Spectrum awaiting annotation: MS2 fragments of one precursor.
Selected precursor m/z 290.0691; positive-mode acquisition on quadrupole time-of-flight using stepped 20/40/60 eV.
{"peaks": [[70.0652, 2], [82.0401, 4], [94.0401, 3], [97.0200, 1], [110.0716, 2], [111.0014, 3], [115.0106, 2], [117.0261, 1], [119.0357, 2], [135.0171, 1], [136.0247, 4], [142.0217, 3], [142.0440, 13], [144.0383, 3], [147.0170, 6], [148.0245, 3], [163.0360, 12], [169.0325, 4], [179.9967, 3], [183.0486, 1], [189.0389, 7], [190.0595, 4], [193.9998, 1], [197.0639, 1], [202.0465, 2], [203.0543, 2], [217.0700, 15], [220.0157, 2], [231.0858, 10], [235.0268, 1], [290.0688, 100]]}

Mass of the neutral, [M+H]+ basis: 290.0691 - 1.0073 = 289.0618 Da
Mass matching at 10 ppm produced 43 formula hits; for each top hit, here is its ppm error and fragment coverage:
C7H11F4N5OS -0.8 ppm, 47%
C10H10F3N5S +3.2 ppm, 97%
C8H12F4N3O2P +5.2 ppm, 47%
C12H8F5N3 -7.0 ppm, 48%
C7H14F2N3O5P -7.2 ppm, 60%
Most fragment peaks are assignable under C10H10F3N5S, so it is kept (+3.2 ppm, RDBE 7).
So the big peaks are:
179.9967 C5H3F3N2S+, loss of C5H8N3
147.0170 C5H2F3N2+, loss of C5H9N3S
142.0440 C5H8N3S+, loss of C5H3F3N2
111.0014 C4H3N2S+, loss of C6H8F3N3
82.0401 C3H4N3+, loss of C7H7F3N2S
Portions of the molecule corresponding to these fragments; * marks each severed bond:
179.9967 *Sc1nccc(C(F)(F)F)n1
147.0170 *c1nccc(C(F)(F)F)n1
142.0440 *Sc1nnc(CC)n1C
111.0014 *Sc1nccc(*)n1
Hit: 2-[(5-ethyl-4-methyl-4H-1,2,4-triazol-3-yl)sulfanyl]-4-(trifluoromethyl)pyrimidine, C10H10F3N5S, CCc1nnc(Sc2nccc(C(F)(F)F)n2)n1C
